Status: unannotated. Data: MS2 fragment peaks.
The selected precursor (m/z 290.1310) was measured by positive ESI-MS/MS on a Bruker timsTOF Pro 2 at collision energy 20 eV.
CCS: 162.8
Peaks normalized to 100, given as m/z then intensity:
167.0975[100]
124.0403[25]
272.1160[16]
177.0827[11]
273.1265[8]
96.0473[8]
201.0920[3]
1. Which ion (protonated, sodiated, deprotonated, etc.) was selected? [M+H]+
2. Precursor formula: C15H17FN3O2+
3. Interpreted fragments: 272.1160 C15H15FN3O+, 177.0827 C10H10FN2+, 167.0975 C9H12FN2+, 124.0403 C6H6NO2+
4. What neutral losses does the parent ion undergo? H2O (water) to 272.1160
5. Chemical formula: C15H16FN3O2
6. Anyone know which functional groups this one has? amide; aniline nitrogen; benzene ring; aryl fluoride
7. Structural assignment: Cc1cc(CC(=O)Nc2c(F)cccc2NC2CC2)no1
8. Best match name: N-[2-(cyclopropylamino)-6-fluorophenyl]-2-(5-methyl-1,2-oxazol-3-yl)acetamide
